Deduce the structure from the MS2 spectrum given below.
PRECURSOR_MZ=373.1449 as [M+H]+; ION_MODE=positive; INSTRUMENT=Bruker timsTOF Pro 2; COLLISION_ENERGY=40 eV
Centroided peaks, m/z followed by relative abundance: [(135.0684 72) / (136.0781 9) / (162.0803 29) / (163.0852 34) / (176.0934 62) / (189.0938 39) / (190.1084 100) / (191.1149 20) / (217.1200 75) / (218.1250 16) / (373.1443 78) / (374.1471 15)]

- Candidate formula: C17H20N6O2S
- Can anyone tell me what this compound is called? 1-{3-methyl-[1,2,4]triazolo[4,3-b]pyridazin-6-yl}-4-(3-methylbenzenesulfonyl)piperazine
- Annotation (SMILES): Cc1cccc(S(=O)(=O)N2CCN(c3ccc4nnc(C)n4n3)CC2)c1
